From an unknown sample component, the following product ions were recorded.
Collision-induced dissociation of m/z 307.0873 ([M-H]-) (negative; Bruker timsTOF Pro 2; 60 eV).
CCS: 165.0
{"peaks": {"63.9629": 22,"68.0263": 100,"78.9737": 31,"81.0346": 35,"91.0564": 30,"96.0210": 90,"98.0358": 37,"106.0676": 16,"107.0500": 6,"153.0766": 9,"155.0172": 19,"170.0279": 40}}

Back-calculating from [M-H]-, 307.0873 + 1.0073 yields a neutral mass of 308.0946 Da.
Note: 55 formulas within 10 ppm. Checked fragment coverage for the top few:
C13H16N4O3S +0.9 ppm, 100%
C10H17FN4O4S -2.8 ppm, 100%
C11H21N2O4PS -4.5 ppm, 100%
C12H21ClN2O3S -5.1 ppm, 98%
C9H15F2N6O2P -5.3 ppm, 95%
Tied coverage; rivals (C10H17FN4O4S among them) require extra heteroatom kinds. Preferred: C13H16N4O3S, +0.9 ppm, RDBE 8.
Explaining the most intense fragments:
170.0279 C7H8NO2S-, loss of C6H7N3O
98.0358 C3H4N3O-, loss of C10H11NO2S
96.0210 C3H2N3O-, loss of C10H13NO2S
78.9737 HNO2S-, loss of C13H14N3O
68.0263 C2H2N3-, loss of C11H13NO3S
In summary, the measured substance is Cc1ccccc1S(=O)(=O)NC1CCOC1c1ncn[nH]1, of composition C13H16N4O3S.
Exact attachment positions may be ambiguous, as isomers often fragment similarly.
